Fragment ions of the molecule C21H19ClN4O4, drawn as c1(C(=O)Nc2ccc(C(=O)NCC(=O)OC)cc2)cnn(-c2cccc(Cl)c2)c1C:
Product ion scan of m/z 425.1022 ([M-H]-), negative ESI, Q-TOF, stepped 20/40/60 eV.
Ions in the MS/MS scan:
strong (>30%): 425.1031 [C21H18ClN4O4-] 191.0388 [C10H8ClN2-]
medium (5-30%): 126.0119 147.0568 [C8H7N2O-] 207.0781 [C10H11N2O3-] 201.0314 [C10H5N2O3-]
weak (<5%): 150.0121 175.0515 [C9H7N2O2-] 157.0409 [C9H5N2O-] 92.0512 [C6H6N-] 233.0559 [C11H9N2O4-]
CCS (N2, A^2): 217.7
